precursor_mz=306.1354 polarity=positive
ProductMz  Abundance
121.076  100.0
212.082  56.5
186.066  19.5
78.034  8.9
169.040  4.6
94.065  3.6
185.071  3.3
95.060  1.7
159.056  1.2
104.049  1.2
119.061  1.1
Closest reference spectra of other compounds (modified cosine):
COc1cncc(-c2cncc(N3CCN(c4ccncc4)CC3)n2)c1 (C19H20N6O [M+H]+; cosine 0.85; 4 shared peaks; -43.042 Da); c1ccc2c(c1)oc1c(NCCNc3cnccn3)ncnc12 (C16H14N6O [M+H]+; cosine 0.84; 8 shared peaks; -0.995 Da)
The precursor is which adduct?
[M+H]+
Best-fit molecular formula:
C17H15N5O
Fragment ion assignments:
212.082 C12H10N3O+; 186.066 C10H8N3O+; 169.040 C10H5N2O+; 121.076 C7H9N2+; 78.034 C5H4N+
How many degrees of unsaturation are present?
13
Proposed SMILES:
c1(NCCNc2ccccn2)ncnc2c1oc1ccccc12
Which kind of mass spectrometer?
Bruker timsTOF Pro 2
CE:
40 eV
CCS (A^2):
169.7
